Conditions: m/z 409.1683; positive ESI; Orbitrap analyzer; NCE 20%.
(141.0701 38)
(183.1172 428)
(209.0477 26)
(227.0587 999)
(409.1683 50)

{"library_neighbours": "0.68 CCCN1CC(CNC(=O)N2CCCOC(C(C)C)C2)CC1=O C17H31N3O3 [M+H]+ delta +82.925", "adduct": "[M+H]+", "formula": "C24H25ClN2O2", "fragments": "227.0587 C10H12ClN2O2+, 183.1172 C14H15+, 141.0701 C11H9+", "class": "Benzenoids > Naphthalenes", "smiles": "CC(C)(Cc1ccc2ccccc2c1)NCC(O)COc1cccc(Cl)c1C#N"}
